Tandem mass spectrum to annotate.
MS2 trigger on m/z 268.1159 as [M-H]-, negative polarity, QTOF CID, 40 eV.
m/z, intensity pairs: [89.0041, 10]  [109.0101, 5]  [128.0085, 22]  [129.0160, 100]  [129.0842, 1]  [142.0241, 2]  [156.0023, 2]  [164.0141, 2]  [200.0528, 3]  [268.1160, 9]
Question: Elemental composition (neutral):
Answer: C14H17F2NO2
Question: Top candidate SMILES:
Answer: CCN(C(=O)c1c(O)cc(F)cc1F)C1CCCC1
